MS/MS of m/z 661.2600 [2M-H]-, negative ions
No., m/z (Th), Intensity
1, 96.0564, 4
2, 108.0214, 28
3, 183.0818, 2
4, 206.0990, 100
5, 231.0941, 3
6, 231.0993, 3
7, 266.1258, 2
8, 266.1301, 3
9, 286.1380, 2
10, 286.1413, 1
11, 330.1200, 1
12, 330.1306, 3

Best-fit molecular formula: C17H18FN3O3. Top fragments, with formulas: 266.1301 C16H16N3O-; 206.0990 C12H13FNO-; 96.0564 C4H6N3-. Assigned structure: CC1(C)CC1(C(=O)Nc1ccn(CC(=O)O)n1)c1ccc(F)cc1. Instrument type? Bruker timsTOF Pro 2. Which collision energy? 60 eV. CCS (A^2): 252.0.
